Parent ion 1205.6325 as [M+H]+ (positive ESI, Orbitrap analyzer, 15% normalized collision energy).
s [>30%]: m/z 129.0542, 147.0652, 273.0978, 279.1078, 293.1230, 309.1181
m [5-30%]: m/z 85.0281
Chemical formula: C59H96O25. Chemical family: Lipids and lipid-like molecules / Prenol lipids. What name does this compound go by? Cussosaponin C. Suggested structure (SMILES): C=C(C)C1CCC2(C(=O)OC3OC(COC4OC(CO)C(OC5OC(C)C(O)C(O)C5O)C(O)C4O)C(O)C(O)C3O)CCC3(C)C(CCC4C5(C)CCC(OC6OCC(O)C(O)C6OC6OC(C)C(O)C(O)C6O)C(C)(C)C5CCC43C)C12. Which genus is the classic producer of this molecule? Pulsatilla.
